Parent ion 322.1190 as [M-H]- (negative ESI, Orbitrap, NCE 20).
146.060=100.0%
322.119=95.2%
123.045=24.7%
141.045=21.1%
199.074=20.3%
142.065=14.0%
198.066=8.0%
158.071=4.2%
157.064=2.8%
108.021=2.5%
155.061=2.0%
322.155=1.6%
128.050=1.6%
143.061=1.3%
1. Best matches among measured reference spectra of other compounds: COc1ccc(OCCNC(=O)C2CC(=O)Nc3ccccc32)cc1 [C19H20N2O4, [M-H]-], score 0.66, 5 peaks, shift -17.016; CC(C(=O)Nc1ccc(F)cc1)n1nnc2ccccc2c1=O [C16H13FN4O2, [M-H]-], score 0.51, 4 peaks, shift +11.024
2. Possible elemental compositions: C10H21N5O5S (-0.2 ppm), C18H17N3O3 (-2.2 ppm), C11H22FN5OS2 (+4.0 ppm); 21 CHNOPSFCl formulas within 5 ppm
3. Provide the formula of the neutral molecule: C18H17N3O3
4. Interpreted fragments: 199.074 C11H9N3O-; 141.045 C9H5N2-; 123.045 C7H7O2-
5. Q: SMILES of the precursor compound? COc1ccccc1OCC(=O)NN=Cc1c[nH]c2ccccc12
